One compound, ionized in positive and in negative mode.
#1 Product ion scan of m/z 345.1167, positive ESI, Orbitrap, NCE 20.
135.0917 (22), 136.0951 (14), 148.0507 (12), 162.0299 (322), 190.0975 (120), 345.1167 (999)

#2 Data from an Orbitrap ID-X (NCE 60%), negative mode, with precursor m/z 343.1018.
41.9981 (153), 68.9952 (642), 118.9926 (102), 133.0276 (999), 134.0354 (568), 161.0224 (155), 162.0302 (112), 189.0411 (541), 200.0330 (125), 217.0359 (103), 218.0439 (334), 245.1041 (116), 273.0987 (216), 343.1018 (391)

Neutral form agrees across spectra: 344.1094 from 345.1167 as [M+H]+; 344.1091 from 343.1018 as [M-H]-.
Formula: C14H15F3N4O3
Fragments: from the [M-H]- precursor, 273.0987 C13H13N4O3-; 189.0411 C8H5N4O2-; 134.0354 C6H4N3O-; 133.0276 C6H4F3-; 68.9952 CF3-
Smiles: N1(C(=O)c2cnc3[nH]c(=O)[nH]c3c2)CC(C(F)(F)F)OC(C)(C)C1
